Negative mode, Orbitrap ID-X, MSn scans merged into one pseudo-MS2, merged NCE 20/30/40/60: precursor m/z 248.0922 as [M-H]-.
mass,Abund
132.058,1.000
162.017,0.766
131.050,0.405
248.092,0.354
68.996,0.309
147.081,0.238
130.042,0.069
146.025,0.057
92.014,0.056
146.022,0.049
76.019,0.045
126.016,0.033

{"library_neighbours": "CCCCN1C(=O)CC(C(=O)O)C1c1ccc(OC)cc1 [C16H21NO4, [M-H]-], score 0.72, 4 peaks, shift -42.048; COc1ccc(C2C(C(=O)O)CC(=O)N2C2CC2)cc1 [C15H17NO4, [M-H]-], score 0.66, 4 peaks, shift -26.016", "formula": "C13H15NO4", "precursor_ion": "C13H14NO4-", "rdbe": "7", "groups": "carboxylic acid, lactam, methoxy, benzene ring", "smiles": "COc1ccc(C2C(C(=O)O)CC(=O)N2C)cc1"}
